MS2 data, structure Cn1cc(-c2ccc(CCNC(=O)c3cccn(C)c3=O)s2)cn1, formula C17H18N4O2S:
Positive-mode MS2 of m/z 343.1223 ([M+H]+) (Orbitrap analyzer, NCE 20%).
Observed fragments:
strong (>30%): 153.0658 154.0498 191.0638 343.1224
medium (5-30%): 135.0441 177.1022 178.0863 325.1122
